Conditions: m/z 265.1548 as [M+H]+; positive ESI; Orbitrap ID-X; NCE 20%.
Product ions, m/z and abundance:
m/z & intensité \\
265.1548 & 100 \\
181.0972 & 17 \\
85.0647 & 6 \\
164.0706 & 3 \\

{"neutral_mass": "264.1474", "precursor_ion": "C14H21N2O3+", "fragments": "181.0972 C9H13N2O2+; 164.0706 C9H10NO2+; 85.0647 C5H9O+", "formula": "C14H20N2O3", "rdbe": "6", "smiles": "CC(C)c1cc(C(=O)NC2(C)CCOC2)cc(=O)[nH]1"}
